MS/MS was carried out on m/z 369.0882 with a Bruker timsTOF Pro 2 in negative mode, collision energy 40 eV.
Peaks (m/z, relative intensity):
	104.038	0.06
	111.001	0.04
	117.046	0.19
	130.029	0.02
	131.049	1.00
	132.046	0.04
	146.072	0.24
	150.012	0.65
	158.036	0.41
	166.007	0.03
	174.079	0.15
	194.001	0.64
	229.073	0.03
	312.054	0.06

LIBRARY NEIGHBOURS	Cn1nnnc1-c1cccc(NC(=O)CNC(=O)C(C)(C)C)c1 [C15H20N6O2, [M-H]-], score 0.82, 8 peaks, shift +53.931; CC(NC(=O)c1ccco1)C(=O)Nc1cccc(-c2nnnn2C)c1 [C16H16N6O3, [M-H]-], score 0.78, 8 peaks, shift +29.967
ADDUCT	[M-H]-
NEUTRAL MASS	370.0945
FORMULA	C17H15ClN6O2
FRAGMENTS	194.001 C9H5ClNO2-; 174.079 C8H8N5-; 166.007 C8H5ClNO-; 150.012 C8H5ClN-; 132.046 C8H6NO-; 117.046 C7H5N2-; 111.001 C6H4Cl-
GROUPS	amide; benzene ring; aryl chloride
NAME	2-[(3-chlorophenyl)formamido]-N-[3-(1-methyl-1H-1,2,3,4-tetrazol-5-yl)phenyl]acetamide
SMILES	O=C(CNC(=O)c1cccc(Cl)c1)Nc1cccc(-c2nnnn2C)c1
